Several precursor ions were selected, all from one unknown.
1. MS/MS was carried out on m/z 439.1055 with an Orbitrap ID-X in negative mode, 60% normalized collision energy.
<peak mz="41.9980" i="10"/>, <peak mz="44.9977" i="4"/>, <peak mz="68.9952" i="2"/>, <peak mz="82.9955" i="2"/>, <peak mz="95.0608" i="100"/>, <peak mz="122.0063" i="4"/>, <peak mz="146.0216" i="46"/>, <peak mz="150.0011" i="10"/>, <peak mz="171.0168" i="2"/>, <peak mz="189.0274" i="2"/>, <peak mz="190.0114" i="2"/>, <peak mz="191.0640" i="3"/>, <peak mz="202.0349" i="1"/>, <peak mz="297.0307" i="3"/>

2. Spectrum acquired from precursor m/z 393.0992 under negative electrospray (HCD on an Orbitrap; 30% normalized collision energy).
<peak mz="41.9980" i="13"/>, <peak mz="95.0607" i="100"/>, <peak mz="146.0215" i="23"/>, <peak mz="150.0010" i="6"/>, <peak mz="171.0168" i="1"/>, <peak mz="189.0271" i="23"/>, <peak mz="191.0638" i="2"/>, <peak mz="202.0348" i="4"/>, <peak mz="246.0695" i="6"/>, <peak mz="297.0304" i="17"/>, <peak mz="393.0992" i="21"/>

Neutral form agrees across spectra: 394.1073 from 439.1055 as [M+HCOO]-; 394.1065 from 393.0992 as [M-H]-.
{"formula": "C18H17F3N4OS", "fragments": "from the [M+HCOO]- precursor, 146.0216 C6H3F3N-; 95.0608 C5H7N2-; 41.9980 CNO-", "smiles": "Cc1cc(C)n(C(CNC(=O)c2ccc(C(F)(F)F)nc2)c2ccsc2)n1"}
